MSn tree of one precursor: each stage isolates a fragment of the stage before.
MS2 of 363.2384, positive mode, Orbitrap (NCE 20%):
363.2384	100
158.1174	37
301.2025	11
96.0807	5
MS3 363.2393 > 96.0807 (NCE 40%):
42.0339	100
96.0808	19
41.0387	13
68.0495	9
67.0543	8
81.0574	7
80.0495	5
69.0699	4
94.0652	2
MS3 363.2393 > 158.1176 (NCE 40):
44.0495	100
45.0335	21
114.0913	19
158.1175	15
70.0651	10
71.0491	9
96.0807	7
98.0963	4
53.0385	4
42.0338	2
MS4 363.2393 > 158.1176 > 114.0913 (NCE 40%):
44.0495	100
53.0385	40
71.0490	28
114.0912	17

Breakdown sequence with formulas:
C19H31N4O3+ -(C13H21N3O3)-> C6H10N+
C19H31N4O3+ -(C11H15N3O)-> C8H16NO2+ -(C2H4O)-> C6H12NO+
Adduct	[M+H]+
Formula	C19H30N4O3
Smiles	c1nc(N2CCCCC2)ccc1NC(=O)CN1CCC(OCCO)CC1
